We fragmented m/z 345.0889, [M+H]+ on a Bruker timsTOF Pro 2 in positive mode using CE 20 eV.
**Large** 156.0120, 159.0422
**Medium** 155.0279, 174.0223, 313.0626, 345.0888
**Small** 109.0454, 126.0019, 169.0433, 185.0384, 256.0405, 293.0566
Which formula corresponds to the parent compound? C15H15F3N2O2S. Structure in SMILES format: COCc1nc(C(=O)N(C)C(c2ccccc2)C(F)(F)F)cs1.
